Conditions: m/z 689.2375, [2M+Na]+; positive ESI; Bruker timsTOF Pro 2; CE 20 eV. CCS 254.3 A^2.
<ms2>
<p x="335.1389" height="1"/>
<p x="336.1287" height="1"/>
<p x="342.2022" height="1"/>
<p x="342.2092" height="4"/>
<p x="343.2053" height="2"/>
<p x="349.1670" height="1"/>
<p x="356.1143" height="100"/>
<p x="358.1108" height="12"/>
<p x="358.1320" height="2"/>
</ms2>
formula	C17H20ClN3O2
